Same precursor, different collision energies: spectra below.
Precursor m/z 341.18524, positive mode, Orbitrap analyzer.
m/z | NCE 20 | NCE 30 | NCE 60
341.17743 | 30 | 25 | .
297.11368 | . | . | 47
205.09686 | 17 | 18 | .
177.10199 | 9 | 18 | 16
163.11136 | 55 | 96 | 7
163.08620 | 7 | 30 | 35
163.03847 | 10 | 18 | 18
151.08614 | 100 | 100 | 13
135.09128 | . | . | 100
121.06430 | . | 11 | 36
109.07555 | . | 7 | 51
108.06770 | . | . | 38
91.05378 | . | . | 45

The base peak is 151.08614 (C8H11N2O+) when the collision energy is low and 135.09128 (C8H11N2+) when it is high.
Q: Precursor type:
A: [M+H]+
Q: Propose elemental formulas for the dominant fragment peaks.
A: 205.09686 C11H13N2O2+, 177.10199 C10H13N2O+, 163.11136 C11H15O+, 163.08620 C9H11N2O+, 151.08614 C8H11N2O+, 135.09128 C8H11N2+, 121.06430 C8H9O+, 109.07555 C6H9N2+
Q: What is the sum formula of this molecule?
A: C20H24N2O3
Q: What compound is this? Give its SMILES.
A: CC(=O)Nc1cccc(NC(=O)C(C)Oc2ccc(C(C)C)cc2)c1
